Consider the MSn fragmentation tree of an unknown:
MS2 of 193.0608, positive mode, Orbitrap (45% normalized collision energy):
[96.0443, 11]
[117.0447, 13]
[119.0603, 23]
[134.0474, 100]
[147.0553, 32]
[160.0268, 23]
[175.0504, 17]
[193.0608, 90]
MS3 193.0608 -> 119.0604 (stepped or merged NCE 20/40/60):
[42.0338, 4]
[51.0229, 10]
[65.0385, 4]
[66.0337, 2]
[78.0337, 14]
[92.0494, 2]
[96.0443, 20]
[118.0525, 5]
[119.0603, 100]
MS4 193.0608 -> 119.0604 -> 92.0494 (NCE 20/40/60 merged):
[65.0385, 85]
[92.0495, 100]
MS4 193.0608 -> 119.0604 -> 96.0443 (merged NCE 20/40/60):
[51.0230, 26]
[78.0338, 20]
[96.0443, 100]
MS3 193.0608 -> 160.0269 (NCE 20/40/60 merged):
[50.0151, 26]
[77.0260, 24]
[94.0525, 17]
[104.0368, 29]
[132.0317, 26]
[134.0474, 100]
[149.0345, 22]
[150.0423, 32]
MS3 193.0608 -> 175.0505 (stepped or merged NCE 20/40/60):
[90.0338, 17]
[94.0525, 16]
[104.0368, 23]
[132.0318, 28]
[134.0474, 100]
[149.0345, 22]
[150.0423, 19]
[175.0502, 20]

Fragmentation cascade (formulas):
C9H9N2O3+ -(C2H2O3)-> C7H7N2+ -(CHN)-> C6H6N+
C9H9N2O3+ -(CH5O)-> C8H4N2O2+
C9H9N2O3+ -(H2O)-> C9H7N2O2+
Question: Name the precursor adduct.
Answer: [M+H]+
Question: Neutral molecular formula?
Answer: C9H8N2O3
Question: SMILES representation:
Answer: COc1ccn2ccnc2c1C(=O)O
Question: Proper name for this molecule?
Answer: 7-METHOXYIMIDAZO[1,2-A]PYRIDINE-8-CARBOXYLIC ACID
